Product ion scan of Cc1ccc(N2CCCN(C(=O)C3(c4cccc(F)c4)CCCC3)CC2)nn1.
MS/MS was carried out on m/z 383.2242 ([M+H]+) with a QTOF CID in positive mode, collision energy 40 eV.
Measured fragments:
109.046 (56, C7H6F+), 136.088 (8), 150.103 (18), 163.092 (100, C11H12F+), 176.119 (2), 193.146 (68), 383.226 (11, C22H28FN4O+)
Collision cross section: 181.7
